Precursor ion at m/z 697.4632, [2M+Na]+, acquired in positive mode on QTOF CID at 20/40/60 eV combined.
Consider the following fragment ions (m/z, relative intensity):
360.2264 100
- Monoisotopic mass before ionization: 337.2365
- MolecularFormula: C18H31N3O3
- MS2 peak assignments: 360.2264 C18H31N3NaO3+
